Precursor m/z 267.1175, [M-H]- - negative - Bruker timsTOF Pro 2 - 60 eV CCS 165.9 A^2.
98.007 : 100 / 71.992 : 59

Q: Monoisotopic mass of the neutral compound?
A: 268.1245
Q: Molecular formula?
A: C13H20N2O2S
Q: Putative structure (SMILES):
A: Cc1nscc1C(=O)NCC1CCOC1C(C)C
